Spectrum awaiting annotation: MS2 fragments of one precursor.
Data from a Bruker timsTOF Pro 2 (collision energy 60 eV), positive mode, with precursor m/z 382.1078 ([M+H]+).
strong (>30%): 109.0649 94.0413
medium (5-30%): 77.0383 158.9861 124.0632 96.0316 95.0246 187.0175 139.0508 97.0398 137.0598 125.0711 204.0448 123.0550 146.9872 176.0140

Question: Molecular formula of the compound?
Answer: C16H19N3O6S
Question: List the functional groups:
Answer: carboxylic acid, methoxy, sulfonamide, benzene ring, pyrazole
Question: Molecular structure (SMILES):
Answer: COc1cccc(C(CC(=O)O)NS(=O)(=O)c2cnn3c2OCCC3)c1
